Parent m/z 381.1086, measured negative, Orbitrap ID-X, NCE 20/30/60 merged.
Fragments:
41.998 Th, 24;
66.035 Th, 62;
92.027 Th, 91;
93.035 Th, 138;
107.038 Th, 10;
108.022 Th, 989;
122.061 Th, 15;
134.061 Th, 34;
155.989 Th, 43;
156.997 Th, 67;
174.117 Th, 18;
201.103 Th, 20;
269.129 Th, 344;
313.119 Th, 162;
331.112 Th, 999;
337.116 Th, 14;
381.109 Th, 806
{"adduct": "[M-H]-", "formula": "C18H20F2N2O3S", "smiles": "FC(F)Oc1ccccc1S(=O)(=O)Nc1cccc2c1CN(CCC)C2"}
